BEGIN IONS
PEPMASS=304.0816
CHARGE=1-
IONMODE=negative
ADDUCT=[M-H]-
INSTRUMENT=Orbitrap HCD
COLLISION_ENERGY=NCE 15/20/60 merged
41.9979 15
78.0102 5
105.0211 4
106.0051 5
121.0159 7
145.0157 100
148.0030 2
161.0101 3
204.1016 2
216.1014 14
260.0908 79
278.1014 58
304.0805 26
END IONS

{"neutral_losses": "CO2 (carbon dioxide) to 260.0908", "formula": "C15H15NO6", "rdbe": "9", "smiles": "CC(C)CC(C(=O)O)N1C(=O)c2ccc(C(=O)O)cc2C1=O"}
